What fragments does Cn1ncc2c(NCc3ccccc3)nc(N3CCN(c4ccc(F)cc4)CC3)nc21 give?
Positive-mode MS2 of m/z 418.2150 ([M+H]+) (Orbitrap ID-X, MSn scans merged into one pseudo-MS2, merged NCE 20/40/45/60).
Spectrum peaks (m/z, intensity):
#peak_mz Relative ion
51.0229 2 C4H3+
63.0228 3
65.0385 25
91.0541 100 C7H7+
94.0399 2
121.0508 3
138.0711 4 C8H9FN+
148.0616 8 C6H6N5+
177.0882 20 C7H9N6+
189.0880 2 C8H9N6+
281.1510 90 C15H17N6+
307.1665 4 C17H19N6+
418.2143 53 C23H25FN7+
